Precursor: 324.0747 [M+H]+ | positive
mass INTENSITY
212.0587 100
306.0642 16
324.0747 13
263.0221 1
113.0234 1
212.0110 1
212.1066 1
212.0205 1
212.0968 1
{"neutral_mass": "323.0673", "candidate_formulas": "C14H14ClN3O4 (+0.4 ppm), C13H14N3O5P (+1.0 ppm), C9H14ClF4N3O3 (+4.5 ppm); 38 CHNOPSFCl formulas within 5 ppm", "formula": "C14H14ClN3O4", "smiles": "O=C1NCCN1c1cc(NC(=O)C2(C(=O)O)CC2)ccc1Cl", "instrument": "Orbitrap ID-X", "collision_energy": "NCE 15"}
